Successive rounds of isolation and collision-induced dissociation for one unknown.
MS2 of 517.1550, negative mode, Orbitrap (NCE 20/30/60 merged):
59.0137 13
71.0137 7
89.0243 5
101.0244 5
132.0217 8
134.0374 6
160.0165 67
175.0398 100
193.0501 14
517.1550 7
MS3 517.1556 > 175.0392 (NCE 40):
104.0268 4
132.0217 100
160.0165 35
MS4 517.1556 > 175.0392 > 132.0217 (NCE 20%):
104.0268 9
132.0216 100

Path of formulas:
C22H29O14- -(C12H22O11)-> C10H7O3- -(C2H3O)-> C8H4O2-
Q: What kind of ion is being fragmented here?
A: [M-H]-
Q: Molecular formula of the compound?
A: C22H30O14
Q: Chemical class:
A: Cinnamic acids and derivatives / Hydroxycinnamic acids and derivatives
Q: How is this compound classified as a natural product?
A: Shikimates and Phenylpropanoids / Phenylpropanoids (C6-C3) / Cinnamic acids and derivatives
Q: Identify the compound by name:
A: Sibiricose A5
Q: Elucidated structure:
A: COc1cc(C=CC(=O)OC2C(O)C(CO)OC2(CO)OC2OC(CO)C(O)C(O)C2O)ccc1O
